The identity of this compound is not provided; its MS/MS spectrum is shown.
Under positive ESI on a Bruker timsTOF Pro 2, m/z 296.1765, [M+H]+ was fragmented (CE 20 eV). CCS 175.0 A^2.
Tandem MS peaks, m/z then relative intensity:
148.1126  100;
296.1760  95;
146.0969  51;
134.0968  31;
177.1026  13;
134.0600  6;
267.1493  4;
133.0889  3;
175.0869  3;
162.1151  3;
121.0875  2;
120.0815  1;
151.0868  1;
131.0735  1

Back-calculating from [M+H]+, 296.1765 - 1.0073 yields a neutral mass of 295.1692 Da.
14 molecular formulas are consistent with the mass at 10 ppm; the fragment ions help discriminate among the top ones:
C15H22FN3O2 -1.3 ppm, 97%
C18H21N3O +2.6 ppm, 99%
C8H19F2N9O +3.9 ppm, 95%
C11H18FN9 +7.8 ppm, 89%
C15H25N3OS -8.8 ppm, 97%
Rather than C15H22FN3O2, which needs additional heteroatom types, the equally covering C18H21N3O is selected (+2.6 ppm, RDBE 10).
Reading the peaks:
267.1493 C17H19N2O+, loss of CH3N
177.1026 C10H13N2O+, loss of C8H9N
148.1126 C10H14N+, loss of C8H8N2O
146.0969 C10H12N+, loss of C8H10N2O
134.0968 C9H12N+, loss of C9H10N2O
134.0600 C8H8NO+, loss of C10H14N2
133.0889 C9H11N+, loss of C9H11N2O
Rough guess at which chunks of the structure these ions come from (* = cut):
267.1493 *CCN(Cc1ccc(C(N)=O)cc1)Cc1ccccc1*
148.1126 *CCN(C)c1ccccc1C*
146.0969 *CCN(C)c1ccccc1C*
134.0600 *Cc1ccc(C(N)=O)cc1
Confirmed: CN1CCN(Cc2ccc(C(N)=O)cc2)Cc2ccccc21 (C18H21N3O).
